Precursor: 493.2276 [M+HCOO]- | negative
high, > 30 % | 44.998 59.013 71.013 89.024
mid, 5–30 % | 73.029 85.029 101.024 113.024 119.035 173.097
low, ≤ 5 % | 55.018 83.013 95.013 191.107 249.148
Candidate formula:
C21H36O10
Fragment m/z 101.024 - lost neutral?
C18H32O9
Telltale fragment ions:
113.024 = hexuronic-acid or hexose ring fragment; 59.013 = acetate or sugar cross-ring ion
What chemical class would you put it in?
Terpene glycosides
Anyone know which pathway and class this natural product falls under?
Terpenoids / Sesquiterpenoids / Guaiane sesquiterpenoids
Any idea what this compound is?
Atractyloside A
Annotated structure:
CC(C)(OC1OC(CO)C(O)C(O)C1O)C1CCC(O)(CO)C2CC(=O)C(C)(O)C2C1
Known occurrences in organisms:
Atractylodes lancea, Atractylodes japonica, Atractylodes macrocephala
Instrument:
Orbitrap ID-X
Which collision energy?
NCE 60%
